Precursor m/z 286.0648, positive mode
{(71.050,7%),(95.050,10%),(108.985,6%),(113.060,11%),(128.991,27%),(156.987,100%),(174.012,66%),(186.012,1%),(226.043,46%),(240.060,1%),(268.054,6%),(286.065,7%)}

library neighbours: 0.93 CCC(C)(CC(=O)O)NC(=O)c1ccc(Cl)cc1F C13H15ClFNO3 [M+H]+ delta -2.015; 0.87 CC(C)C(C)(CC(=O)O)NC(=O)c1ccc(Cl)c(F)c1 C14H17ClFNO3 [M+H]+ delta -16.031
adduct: [M+H]+
neutral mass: 285.0568
formula: C13H13ClFNO3
fragments: 268.054 C13H12ClFNO2+, 226.043 C11H10ClFNO+, 174.012 C7H6ClFNO+, 156.987 C7H3ClFO+, 128.991 C6H3ClF+, 113.060 C6H9O2+, 71.050 C4H7O+
smiles: C(CC(=O)O)(NC(=O)c1cc(Cl)ccc1F)C1CC1
instrument: Bruker timsTOF Pro 2
collision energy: stepped 20/40/60 eV
ccs: 161.2
